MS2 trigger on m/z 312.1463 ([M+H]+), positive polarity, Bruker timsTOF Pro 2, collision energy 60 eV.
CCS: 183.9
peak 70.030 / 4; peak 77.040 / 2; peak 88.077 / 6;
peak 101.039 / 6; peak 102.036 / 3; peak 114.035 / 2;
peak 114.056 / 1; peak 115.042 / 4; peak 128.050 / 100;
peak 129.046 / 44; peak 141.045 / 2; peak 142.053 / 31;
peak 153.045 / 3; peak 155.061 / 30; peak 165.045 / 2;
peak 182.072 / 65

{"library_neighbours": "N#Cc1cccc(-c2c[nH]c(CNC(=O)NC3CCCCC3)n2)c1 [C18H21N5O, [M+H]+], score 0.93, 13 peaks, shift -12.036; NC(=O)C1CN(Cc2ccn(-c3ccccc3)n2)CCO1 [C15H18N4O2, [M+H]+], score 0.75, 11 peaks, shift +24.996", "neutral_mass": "311.1382", "candidate_formulas": "C11H20F3N5S (-0.4 ppm), C16H17N5O2 (+2.6 ppm), C12H23ClFN3O3 (-7.0 ppm); 28 CHNOPSFCl formulas within 10 ppm", "formula": "C16H17N5O2", "fragments": "182.072 C11H8N3+, 155.061 C10H7N2+, 142.053 C9H6N2+, 128.050 C9H6N+, 88.077 C4H10NO+", "smiles": "N1(C(=O)NCc2nc(-c3cccc(C#N)c3)c[nH]2)CCOCC1", "name": "N-{[4-(3-cyanophenyl)-1H-imidazol-2-yl]methyl}morpholine-4-carboxamide"}
